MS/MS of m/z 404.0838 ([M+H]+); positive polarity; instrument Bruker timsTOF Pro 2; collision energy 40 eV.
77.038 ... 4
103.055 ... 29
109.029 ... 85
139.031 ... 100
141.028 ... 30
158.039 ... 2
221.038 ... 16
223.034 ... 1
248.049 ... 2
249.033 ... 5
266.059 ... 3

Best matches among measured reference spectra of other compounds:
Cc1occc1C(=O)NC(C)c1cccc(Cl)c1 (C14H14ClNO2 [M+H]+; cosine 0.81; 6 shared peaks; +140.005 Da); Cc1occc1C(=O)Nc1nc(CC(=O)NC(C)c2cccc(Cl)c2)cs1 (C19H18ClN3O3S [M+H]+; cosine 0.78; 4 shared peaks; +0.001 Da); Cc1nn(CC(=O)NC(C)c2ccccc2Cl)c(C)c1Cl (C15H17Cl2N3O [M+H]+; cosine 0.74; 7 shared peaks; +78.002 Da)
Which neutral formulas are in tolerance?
C19H18ClN3O3S (+1.9 ppm), C10H21ClF3N3O6S (-6.6 ppm), C11H19ClFN5O6S (+9.1 ppm); 203 CHNOPSFCl formulas within 10 ppm
Molecular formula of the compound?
C19H18ClN3O3S
Which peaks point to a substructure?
77.038 = phenyl
Tentative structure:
Cc1occc1C(=O)Nc1nc(CC(=O)NC(C)c2ccc(Cl)cc2)cs1
